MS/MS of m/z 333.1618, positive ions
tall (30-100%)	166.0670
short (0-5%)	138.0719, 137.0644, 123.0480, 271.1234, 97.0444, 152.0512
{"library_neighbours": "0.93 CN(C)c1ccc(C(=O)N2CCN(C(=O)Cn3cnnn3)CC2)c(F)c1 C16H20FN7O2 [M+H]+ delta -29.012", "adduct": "[M+H]+", "formula": "C18H21FN2O3", "fragments": "166.0670 C9H9FNO+; 138.0719 C8H9FN+", "groups": "amide; alcohol; aniline nitrogen; benzene ring; aryl fluoride", "smiles": "CCOc1ccc(NC(=O)c2ccc(N(C)C)cc2F)cc1CO", "instrument": "Bruker timsTOF Pro 2", "collision_energy": "40 eV", "ccs": "183.2"}
